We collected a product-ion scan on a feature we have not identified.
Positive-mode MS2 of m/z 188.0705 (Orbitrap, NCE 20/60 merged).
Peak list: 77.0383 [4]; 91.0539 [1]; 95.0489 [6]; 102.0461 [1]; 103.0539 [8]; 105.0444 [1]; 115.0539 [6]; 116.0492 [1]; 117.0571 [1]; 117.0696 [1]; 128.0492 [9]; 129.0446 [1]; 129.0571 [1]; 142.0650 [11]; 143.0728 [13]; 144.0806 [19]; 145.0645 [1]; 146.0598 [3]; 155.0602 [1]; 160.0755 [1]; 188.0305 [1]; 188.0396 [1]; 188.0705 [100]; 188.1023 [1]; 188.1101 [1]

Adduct [M+H]+ -> M = 188.0705 - 1.0073 = 187.0632 Da
The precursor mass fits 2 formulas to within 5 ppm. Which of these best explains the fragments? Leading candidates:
C11H9NO2 -0.6 ppm, 97%
C6H10ClN5 +4.0 ppm, 5%
Unlike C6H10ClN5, C11H9NO2 can explain m/z 144.0806, namely as C10H10N+.
The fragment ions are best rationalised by C11H9NO2 (delta -0.6 ppm, RDBE 8).
Here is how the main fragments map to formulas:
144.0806 C10H10N+, loss of carbon dioxide (CO2)
143.0728 C10H9N+, loss of CHO2
142.0650 C10H8N+, loss of formic acid (or H2O + CO) (CH2O2)
128.0492 C9H6N+, loss of C2H4O2
77.0383 C6H5+, loss of C5H5NO2; phenyl
Note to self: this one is Cc1ccc2cc(C(=O)O)ccc2n1, C11H9NO2.
